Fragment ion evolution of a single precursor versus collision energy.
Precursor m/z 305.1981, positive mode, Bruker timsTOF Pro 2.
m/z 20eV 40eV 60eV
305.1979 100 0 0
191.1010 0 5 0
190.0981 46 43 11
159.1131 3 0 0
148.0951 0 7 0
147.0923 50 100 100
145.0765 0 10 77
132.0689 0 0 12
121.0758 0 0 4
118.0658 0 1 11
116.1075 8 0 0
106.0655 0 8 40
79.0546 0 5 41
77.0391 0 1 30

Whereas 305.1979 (C16H25N4O2+) is the most intense fragment under gentle conditions, 147.0923 (C9H11N2+) prevails under harsh ones.
adduct	[M+H]+
formula	C16H24N4O2
name	N-(2-methyl-5,6,7,8-tetrahydroquinazolin-6-yl)-3-(propan-2-yloxy)azetidine-1-carboxamide
smiles	n1c(C)ncc2c1CCC(NC(=O)N1CC(OC(C)C)C1)C2
